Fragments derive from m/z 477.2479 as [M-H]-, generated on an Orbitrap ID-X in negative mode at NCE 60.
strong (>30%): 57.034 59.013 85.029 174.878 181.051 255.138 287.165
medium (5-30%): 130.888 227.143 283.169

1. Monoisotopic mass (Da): 478.2567
2. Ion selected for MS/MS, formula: C26H37O8-
3. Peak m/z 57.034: C3H5O-
4. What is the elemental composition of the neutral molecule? C26H38O8
5. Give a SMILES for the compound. C1C(=C)C2(C)C(=O)C(C)(C(=O)OC)OC(=O)C2C2(C)CCC(C(C)(C)O)C(C)(CCC(=O)O)C12
